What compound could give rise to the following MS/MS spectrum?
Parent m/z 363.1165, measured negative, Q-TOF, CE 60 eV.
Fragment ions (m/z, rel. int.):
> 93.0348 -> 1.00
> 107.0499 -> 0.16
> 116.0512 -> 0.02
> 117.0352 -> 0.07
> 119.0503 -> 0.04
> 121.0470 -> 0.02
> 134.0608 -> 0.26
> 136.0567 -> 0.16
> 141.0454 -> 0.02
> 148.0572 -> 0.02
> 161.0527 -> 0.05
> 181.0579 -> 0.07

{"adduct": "[M+HCOO]-", "neutral_mass": "318.1180", "fragments": "134.0608 C8H8NO-; 107.0499 C7H7O-; 93.0348 C6H5O-", "formula": "C17H16F2N2O2", "rdbe": "10", "groups": "urea; benzene ring", "smiles": "FC(F)c1ccc(CNC(=O)NC2COc3ccccc32)cc1"}
